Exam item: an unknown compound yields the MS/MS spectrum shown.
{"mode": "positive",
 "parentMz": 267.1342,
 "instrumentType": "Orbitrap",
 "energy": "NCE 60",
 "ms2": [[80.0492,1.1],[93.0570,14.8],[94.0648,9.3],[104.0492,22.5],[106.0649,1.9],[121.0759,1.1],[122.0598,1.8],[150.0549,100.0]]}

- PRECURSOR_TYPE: [M+H]+
- Exact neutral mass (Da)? 266.1267
- Key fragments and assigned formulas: 150.0549 C8H8NO2+; 104.0492 C7H6N+; 94.0648 C6H8N+; 93.0570 C6H7N+
- m/z 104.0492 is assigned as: C7H6N+
- Proposed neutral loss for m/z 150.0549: C5H11NO2
- Write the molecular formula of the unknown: C13H18N2O4
- In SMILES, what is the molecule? N(C(=O)OC(C)(C)C)C(Cc1ccncc1)C(=O)O
